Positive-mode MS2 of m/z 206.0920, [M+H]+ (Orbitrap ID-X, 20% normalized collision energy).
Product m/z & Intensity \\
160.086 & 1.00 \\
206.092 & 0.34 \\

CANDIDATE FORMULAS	C10H11N3O2 (-2.0 ppm), C5H12ClN7 (+2.2 ppm), C5H11F4N3O (+4.4 ppm)
FORMULA	C10H11N3O2
SMILES	c12cc(C)cnc1n(CC(=O)O)nc2C
